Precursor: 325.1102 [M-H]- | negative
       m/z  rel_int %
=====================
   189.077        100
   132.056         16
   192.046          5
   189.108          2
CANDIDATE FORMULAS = C9H16F6N4O2 (-0.8 ppm), C17H15FN4O2 (-1.3 ppm), C10H20F5N2O2P (-2.4 ppm), C10H15FN10S (-3.4 ppm), C16H22O5S (-4.0 ppm); 31 CHNOPSFCl formulas within 5 ppm
FORMULA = C17H15FN4O2
FRAGMENTS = 189.077 C9H9N4O-, 132.056 C7H6N3-
NAME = N-{[(1H-1,3-BENZODIAZOL-2-YL)CARBAMOYL]METHYL}-2-(2-FLUOROPHENYL)ACETAMIDE
SMILES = O=C(Cc1ccccc1F)NCC(=O)Nc1nc2ccccc2[nH]1
INSTRUMENT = Orbitrap ID-X
COLLISION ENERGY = 30% (normalized)
